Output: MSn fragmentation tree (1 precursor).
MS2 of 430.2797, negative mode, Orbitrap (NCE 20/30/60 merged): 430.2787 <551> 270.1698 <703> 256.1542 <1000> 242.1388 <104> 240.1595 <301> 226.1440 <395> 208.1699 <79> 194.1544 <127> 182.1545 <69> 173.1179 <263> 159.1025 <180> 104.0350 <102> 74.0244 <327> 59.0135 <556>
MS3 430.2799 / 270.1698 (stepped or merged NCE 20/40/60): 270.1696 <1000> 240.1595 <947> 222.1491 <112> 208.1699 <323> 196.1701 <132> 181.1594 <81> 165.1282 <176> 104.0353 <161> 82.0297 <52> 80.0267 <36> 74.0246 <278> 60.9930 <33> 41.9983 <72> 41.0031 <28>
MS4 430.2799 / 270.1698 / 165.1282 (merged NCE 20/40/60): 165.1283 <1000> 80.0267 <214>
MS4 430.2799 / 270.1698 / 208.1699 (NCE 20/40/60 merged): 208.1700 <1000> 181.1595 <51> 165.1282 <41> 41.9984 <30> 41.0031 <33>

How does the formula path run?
C22H40NO7-, minus C8H16O3 gives C14H24NO4-, minus C3H7NO3 gives C11H17O-
C22H40NO7-, minus C8H16O3 gives C14H24NO4-, minus CH2O3 gives C13H22NO-
1. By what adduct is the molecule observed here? [M-H]-
2. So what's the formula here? C22H41NO7
3. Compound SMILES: CCC(C)CCC(O)CC(=O)OC(CCCCC(C)C)CC(=O)NC(CO)C(=O)O
